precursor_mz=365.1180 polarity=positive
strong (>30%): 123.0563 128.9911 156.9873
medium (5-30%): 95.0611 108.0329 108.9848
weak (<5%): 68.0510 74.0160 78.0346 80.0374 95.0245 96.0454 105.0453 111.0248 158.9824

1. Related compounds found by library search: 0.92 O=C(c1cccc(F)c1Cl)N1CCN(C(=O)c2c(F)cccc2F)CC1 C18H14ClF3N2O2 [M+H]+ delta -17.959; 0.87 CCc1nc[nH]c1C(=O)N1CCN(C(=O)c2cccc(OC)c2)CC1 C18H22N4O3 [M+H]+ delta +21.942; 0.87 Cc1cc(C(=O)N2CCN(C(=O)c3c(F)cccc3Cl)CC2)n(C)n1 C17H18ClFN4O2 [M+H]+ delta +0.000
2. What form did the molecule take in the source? [M+H]+
3. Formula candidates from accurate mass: C13H19F2N4O4P (-1.3 ppm), C17H18ClFN4O2 (+1.4 ppm), C9H23Cl2FN8S (-5.6 ppm); 123 CHNOPSFCl formulas within 10 ppm
4. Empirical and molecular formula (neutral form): C17H18ClFN4O2
5. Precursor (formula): C17H19ClFN4O2+
6. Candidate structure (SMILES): N1(C(=O)c2cn[nH]c2CC)CCN(C(=O)c2ccc(F)cc2Cl)CC1
7. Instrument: Bruker timsTOF Pro 2
8. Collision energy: 60 eV
9. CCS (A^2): 187.1
